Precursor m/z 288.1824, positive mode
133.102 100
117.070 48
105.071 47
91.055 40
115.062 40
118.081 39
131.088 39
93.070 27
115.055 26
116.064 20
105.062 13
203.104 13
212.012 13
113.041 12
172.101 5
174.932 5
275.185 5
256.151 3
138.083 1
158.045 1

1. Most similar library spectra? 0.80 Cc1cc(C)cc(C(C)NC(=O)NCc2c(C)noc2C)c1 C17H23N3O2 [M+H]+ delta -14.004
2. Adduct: [M+H]+
3. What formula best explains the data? C15H21N5O
4. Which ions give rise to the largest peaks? 133.102 C10H13+, 131.088 C10H11+, 117.070 C9H9+, 116.064 C9H8+, 115.055 C9H7+, 105.071 C8H9+, 93.070 C7H9+, 91.055 C7H7+
5. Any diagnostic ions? 91.055 = benzyl/tropylium
6. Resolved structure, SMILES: Cc1cccc(C(C)NC(=O)N(C)Cc2nnc[nH]2)c1C
7. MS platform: Bruker timsTOF Pro 2
8. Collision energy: 60 eV
9. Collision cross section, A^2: 245.5
